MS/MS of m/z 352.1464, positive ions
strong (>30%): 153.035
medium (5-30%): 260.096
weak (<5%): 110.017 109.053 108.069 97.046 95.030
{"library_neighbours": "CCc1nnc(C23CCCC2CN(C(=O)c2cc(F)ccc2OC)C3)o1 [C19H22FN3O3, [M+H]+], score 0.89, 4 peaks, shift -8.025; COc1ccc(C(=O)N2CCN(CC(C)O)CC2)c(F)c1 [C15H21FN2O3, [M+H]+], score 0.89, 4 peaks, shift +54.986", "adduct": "[M+H]+", "formula": "C20H18FN3O2", "fragments": "260.096 C14H13FN2O2+; 153.035 C8H6FO2+", "name": "5-fluoro-2-methoxy-N-(4-{[(pyridin-2-yl)methyl]amino}phenyl)benzamide", "smiles": "COc1ccc(F)cc1C(=O)Nc1ccc(NCc2ccccn2)cc1", "instrument": "Bruker timsTOF Pro 2", "collision_energy": "40 eV", "ccs": "192.4"}
